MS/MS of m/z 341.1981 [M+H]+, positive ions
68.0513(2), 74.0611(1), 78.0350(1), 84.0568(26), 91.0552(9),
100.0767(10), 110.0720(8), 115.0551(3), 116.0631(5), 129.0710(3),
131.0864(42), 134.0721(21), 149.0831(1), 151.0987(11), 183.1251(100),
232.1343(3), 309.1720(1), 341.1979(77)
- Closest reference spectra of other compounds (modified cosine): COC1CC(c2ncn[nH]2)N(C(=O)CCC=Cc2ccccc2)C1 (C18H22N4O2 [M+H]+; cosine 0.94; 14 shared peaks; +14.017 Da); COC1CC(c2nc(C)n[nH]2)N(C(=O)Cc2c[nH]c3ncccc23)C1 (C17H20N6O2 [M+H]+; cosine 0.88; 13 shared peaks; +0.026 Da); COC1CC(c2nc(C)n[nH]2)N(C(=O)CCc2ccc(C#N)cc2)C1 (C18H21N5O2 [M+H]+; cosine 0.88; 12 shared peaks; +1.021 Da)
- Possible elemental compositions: C19H24N4O2 (+2.6 ppm), C15H29FO7 (+3.2 ppm), C13H26F2N4O4 (-4.1 ppm), C16H28ClF3N2 (+4.4 ppm), C9H28N10S2 (-9.3 ppm); 37 CHNOPSFCl formulas within 10 ppm
- What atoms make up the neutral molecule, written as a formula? C19H24N4O2
- Which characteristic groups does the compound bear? amide, methoxy, benzene ring, pyrrolidine
- 2D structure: COC1CC(c2nc(C)n[nH]2)N(C(=O)Cc2ccc3c(c2)CCC3)C1
- Instrument: Bruker timsTOF Pro 2
- Collision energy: stepped 20/40/60 eV
- Collision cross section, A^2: 184.5
